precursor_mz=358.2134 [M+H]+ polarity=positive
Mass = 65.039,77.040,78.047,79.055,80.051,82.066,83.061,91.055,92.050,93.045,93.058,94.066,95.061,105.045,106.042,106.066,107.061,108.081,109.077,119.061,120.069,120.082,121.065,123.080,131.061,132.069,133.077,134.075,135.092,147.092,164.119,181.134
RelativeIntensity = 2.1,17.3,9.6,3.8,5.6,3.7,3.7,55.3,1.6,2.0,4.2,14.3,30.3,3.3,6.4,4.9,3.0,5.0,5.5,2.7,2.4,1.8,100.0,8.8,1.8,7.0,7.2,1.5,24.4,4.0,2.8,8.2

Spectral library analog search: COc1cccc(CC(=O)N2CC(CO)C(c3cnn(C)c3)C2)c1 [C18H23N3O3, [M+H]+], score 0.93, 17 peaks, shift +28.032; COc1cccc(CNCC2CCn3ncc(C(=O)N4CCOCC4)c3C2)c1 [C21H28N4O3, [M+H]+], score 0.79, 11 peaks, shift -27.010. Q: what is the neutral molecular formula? C20H27N3O3. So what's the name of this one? 1-[(3S,4R)-3-(ethoxymethyl)-4-(1-methyl-1H-pyrazol-4-yl)pyrrolidin-1-yl]-2-(3-methoxyphenyl)ethan-1-one. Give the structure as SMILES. Cn1cc(C2CN(C(=O)Cc3cccc(OC)c3)CC2COCC)cn1. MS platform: Bruker timsTOF Pro 2. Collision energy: 60 eV. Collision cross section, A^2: 193.1.
